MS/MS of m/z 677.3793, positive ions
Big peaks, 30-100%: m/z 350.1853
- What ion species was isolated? [2M+Na]+
- Anyone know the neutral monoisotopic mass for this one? 327.1947
- What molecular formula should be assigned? C19H25N3O2
- Instrument: Bruker timsTOF Pro 2
- Collision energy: stepped 20/40/60 eV
- CCS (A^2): 251.9
